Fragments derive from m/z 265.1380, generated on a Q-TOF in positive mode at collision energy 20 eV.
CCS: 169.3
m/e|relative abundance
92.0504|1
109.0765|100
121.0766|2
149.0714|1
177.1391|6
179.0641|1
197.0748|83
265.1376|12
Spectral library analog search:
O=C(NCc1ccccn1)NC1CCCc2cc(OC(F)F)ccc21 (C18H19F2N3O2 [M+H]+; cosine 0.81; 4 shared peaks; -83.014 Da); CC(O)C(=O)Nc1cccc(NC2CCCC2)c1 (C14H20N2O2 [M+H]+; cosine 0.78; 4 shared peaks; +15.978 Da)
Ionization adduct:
[M+H]+
Monoisotopic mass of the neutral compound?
264.1296
Assigned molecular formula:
C14H20N2OS
Calculated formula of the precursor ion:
C14H21N2OS+
What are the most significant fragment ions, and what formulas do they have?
197.0748 C9H13N2OS+, 177.1391 C11H17N2+, 109.0765 C6H9N2+
Unsaturation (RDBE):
6
Tentative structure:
CSCC(=O)Nc1cccc(NC2CCCC2)c1
